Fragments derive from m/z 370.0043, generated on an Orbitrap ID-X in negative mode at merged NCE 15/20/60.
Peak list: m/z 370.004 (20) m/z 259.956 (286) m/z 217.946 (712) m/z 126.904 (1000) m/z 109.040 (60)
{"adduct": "[M-H]-", "formula": "C13H14IN3O2", "fragments": "259.956 C8H7INO-; 217.946 C6H5IN-; 126.904 I-", "groups": "amide; lactam; benzene ring", "smiles": "CC1=NNC(=O)C(CC(=O)Nc2ccc(I)cc2)C1"}
